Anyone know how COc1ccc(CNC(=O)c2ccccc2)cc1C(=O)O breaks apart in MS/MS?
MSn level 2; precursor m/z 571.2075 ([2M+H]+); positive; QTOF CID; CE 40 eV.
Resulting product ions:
165.0558 (100), 268.0928 (15), 105.0330 (13), 135.0468 (5), 153.0549 (4), 286.1090 (3), 167.0577 (2), 134.0583 (2), 164.0712 (2)
CCS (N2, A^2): 222.8
